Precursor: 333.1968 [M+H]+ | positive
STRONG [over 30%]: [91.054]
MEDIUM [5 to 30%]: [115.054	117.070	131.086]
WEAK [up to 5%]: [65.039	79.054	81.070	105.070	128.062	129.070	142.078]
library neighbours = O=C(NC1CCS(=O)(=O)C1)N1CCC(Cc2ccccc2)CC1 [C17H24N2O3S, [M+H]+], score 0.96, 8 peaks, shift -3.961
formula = C22H24N2O
fragments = 117.070 C9H9+; 115.054 C9H7+; 91.054 C7H7+
smiles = O=C(NCC#Cc1ccccc1)N1CCC(Cc2ccccc2)CC1
instrument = Bruker timsTOF Pro 2
collision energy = 60 eV
ccs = 189.3
